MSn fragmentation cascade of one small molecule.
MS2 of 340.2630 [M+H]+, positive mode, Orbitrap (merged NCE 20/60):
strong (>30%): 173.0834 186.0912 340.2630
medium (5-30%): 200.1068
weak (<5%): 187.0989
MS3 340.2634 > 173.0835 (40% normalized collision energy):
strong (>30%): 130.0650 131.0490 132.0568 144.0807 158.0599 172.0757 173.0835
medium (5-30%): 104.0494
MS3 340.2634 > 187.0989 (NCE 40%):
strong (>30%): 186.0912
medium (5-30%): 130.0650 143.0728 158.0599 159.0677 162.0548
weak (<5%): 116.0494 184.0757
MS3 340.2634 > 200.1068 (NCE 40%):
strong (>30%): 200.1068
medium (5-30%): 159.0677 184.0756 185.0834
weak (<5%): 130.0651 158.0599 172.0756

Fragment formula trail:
C23H34NO+ -(C12H23)-> C11H11NO+
C23H34NO+ -(C11H21)-> C12H13NO+
C23H34NO+ -(C10H20)-> C13H14NO+
- Which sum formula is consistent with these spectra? C23H33NO
- SMILES: CCCCC=CCCCCCCCc1cc(=O)c2ccccc2n1C
- Identity: Evocarpine
- List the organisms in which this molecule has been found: Tetradium ruticarpum
